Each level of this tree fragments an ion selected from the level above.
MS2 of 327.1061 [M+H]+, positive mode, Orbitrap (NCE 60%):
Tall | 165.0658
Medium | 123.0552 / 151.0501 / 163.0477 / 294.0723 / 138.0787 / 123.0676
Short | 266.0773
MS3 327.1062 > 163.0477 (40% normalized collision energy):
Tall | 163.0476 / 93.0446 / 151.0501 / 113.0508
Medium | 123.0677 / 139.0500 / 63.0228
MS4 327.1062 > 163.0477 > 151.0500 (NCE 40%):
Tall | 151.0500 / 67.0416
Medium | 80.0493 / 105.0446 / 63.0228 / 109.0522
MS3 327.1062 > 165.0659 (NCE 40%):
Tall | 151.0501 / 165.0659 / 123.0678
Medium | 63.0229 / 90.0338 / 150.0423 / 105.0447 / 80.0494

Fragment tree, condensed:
C14H14F3N4O2+ -(C8H8N2O2)-> C6H6F3N2+
C14H14F3N4O2+ -(C6H5F3N2)-> C8H9N2O2+
{"formula": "C14H13F3N4O2", "name": "N-[(2-Methoxypyridin-4-yl)methyl]-2-methyl-6-(trifluoromethyl)pyrimidine-4-carboxamide", "smiles": "COc1cc(CNC(=O)c2cc(C(F)(F)F)nc(C)n2)ccn1"}
